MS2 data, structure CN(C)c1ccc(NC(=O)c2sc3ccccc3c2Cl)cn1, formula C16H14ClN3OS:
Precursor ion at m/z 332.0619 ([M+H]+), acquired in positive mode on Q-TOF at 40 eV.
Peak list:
121.040	3 <C6H5N2O+>
122.072	9 <C6H8N3+>
124.064	3
136.087	3 <C7H10N3+>
149.059	5 <C7H7N3O+>
164.082	14 <C8H10N3O+>
166.972	4 <C8H4ClS+>
194.967	100 <C9H4ClOS+>
282.070	3 <C15H12N3OS+>
289.020	9 <C14H10ClN2OS+>
317.039	10 <C15H12ClN3OS+>
332.062	14 <C16H15ClN3OS+>
